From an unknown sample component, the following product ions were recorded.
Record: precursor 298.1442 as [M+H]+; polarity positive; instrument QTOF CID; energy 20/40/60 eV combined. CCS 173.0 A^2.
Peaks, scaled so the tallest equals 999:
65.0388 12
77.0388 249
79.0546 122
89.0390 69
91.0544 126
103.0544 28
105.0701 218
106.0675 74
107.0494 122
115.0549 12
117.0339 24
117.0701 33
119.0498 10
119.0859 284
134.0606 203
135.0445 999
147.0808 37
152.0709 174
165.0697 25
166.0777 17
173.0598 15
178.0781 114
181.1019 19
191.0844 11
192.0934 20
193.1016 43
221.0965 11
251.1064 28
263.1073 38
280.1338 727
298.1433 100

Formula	C18H19NO3
Smiles	Cc1cccc(CCC(=O)NCc2cccc(C(=O)O)c2)c1
